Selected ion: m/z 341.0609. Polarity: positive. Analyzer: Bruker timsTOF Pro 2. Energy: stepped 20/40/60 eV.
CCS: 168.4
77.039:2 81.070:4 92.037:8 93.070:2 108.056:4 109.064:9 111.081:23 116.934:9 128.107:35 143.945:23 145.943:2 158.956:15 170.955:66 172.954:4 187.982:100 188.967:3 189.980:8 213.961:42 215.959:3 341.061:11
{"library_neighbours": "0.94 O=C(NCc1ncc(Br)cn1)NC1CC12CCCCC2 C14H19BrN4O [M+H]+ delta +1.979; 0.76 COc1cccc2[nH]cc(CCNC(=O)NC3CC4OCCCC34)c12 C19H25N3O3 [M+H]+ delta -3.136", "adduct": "[M+H]+", "formula": "C13H17BrN4O2", "fragments": "213.961 C6H5BrN3O+, 187.982 C5H7BrN3+, 170.955 C5H4BrN2+, 128.107 C7H14NO+, 111.081 C7H11O+", "groups": "urea; pyrimidine; aryl bromide", "smiles": "O=C(NCc1ncc(Br)cn1)NC1CC12CCOCC2"}
